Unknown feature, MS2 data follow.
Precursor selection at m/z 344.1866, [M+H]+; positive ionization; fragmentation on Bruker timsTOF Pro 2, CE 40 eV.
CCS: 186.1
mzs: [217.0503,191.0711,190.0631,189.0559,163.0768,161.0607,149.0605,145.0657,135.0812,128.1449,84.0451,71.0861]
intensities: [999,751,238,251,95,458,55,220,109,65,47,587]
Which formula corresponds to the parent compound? C20H25NO4. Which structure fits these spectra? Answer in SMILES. CC(C)C(C)N(C(=O)Cc1cc(=O)oc2cc(OC)ccc12)C1CC1.
